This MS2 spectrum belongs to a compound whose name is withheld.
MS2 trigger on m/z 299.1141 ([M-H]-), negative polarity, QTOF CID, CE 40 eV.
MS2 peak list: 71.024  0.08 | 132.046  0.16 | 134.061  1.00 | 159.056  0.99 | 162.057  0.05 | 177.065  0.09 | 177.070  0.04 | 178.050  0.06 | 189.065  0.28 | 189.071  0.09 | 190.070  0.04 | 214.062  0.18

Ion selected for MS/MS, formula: C15H15N4O3-
Fragment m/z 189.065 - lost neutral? C5H6N2O
Give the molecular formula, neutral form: C15H16N4O3
Annotated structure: O=C(NCc1nc(C2CC2)no1)c1cc2c([nH]c1=O)CCC2
